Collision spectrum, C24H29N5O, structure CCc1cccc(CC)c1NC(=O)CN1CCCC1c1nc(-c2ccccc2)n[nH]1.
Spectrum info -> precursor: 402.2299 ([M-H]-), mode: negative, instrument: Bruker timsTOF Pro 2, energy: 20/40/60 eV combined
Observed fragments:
#1 148.113 = 13
#2 158.072 = 8
#3 184.088 = 20
#4 187.124 = 9
#5 196.088 = 6
#6 205.135 = 27
#7 225.115 = 21
#8 402.230 = 100
